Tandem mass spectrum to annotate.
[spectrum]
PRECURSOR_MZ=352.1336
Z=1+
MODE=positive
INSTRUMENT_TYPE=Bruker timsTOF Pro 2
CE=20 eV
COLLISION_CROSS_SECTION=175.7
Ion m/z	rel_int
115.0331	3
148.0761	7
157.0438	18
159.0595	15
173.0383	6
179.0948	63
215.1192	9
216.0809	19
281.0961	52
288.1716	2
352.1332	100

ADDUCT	[M+H]+
FORMULA	C16H21N3O4S
SMILES	CCn1cc(S(=O)(=O)N2CCOC(c3cccc(O)c3)C2)nc1C
